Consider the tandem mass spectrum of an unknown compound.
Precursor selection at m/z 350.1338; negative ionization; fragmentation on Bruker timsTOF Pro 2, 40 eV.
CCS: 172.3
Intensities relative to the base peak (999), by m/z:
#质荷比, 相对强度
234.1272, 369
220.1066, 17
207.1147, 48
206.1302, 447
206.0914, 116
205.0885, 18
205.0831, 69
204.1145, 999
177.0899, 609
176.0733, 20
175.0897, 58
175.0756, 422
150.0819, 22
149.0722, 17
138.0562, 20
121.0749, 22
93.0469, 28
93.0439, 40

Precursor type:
[M+HCOO]-
Predicted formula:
C13H18F3N3O2
Predicted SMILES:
c1(C(=O)N(CC)CC(O)C(F)(F)F)cncnc1C(C)C
